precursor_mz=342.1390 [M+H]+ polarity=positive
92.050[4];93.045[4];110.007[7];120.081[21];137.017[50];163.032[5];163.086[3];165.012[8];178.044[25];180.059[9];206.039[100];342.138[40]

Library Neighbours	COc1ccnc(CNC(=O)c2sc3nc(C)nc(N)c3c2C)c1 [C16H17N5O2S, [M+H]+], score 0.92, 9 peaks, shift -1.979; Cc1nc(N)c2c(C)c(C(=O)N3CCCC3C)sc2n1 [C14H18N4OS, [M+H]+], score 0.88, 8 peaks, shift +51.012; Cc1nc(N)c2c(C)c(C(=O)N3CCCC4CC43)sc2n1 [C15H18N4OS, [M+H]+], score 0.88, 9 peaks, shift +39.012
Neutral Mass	341.1310
Formula	C17H19N5OS
Precursor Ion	C17H20N5OS+
Smiles	CCC(NC(=O)c1sc2nc(C)nc(N)c2c1C)c1ccccn1
Instrument	Bruker timsTOF Pro 2
Collision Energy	stepped 20/40/60 eV
Ccs	185.7
